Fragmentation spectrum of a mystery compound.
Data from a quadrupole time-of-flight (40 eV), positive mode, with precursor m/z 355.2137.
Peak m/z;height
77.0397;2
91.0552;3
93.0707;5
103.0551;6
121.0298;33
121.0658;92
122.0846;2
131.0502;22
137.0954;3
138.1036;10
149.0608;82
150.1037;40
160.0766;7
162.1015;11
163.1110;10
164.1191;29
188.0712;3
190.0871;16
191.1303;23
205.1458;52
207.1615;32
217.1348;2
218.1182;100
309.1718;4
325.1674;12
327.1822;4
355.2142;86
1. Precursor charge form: [M+H]+
2. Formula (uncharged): C20H26N4O2
3. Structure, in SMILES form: CCOc1ccccc1C(=O)N1CCN(c2ccnc(C(C)C)n2)CC1
